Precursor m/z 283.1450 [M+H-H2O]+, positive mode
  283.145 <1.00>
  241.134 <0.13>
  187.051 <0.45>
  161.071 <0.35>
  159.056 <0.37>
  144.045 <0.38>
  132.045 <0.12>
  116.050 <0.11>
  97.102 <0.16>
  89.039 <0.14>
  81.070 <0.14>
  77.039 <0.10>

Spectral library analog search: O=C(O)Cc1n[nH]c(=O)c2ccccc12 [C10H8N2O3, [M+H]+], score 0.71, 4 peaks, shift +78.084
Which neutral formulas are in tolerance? C11H26Cl2N4O (-0.3 ppm), C10H26ClN4O2P (+0.3 ppm), C10H20N8OS (+0.7 ppm), C17H20N2O3 (+3.0 ppm); 32 CHNOPSFCl formulas within 10 ppm
Elemental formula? C17H20N2O3
Major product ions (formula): 241.134 C15H17N2O+; 187.051 C10H7N2O2+; 161.071 C9H9N2O+; 159.056 C9H7N2O+; 144.045 C9H6NO+; 132.045 C8H6NO+; 97.102 C7H13+; 81.070 C6H9+
Best-matching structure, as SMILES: O=C(CC1(O)CCCCC1)Nc1cccc(-c2ncco2)c1
Which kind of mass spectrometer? Bruker timsTOF Pro 2
Energy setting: 20/40/60 eV combined
Collision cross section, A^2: 175.0
